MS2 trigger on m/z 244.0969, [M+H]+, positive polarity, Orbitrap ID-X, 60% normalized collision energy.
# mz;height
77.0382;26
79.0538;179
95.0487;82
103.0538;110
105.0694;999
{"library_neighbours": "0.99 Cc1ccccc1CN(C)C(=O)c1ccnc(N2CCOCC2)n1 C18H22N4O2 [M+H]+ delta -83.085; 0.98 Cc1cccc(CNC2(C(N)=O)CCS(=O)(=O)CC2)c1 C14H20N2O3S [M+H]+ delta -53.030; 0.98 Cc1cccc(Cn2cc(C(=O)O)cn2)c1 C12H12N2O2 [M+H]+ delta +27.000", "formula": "C14H13NO3", "fragments": "105.0694 C8H9+, 103.0538 C8H7+, 79.0538 C6H7+", "diagnostic_ions": "77.0382 = phenyl", "smiles": "OC(=O)c1cccn(Cc2cccc(C)c2)c1=O"}
